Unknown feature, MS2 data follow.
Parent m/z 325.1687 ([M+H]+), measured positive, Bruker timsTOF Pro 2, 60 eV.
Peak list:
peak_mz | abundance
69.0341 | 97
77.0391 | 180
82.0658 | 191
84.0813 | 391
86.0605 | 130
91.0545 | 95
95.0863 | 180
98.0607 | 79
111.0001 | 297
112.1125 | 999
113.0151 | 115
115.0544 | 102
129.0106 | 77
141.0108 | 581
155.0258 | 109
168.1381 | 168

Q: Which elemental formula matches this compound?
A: C17H25ClN2O2
Q: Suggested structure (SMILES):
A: CC(N)C1CCCN(C(=O)CCCOc2ccccc2Cl)C1
Q: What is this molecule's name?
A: 1-[3-(1-aminoethyl)piperidin-1-yl]-4-(2-chlorophenoxy)butan-1-one
